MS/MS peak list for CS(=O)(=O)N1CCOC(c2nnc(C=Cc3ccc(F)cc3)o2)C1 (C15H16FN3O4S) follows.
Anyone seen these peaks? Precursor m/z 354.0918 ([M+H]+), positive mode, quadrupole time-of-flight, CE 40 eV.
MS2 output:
72.0448:93[C3H6NO+] 84.0446:81[C4H6NO+] 146.0406:34 149.0404:39 150.0225:99[C4H8NO3S+] 164.0381:15[C5H10NO3S+] 191.0619:39[C10H8FN2O+] 217.0775:26[C12H10FN2O+] 242.0727:29[C13H9FN3O+] 244.0885:100[C13H11FN3O+] 256.0896:25 274.0993:38[C14H13FN3O2+]
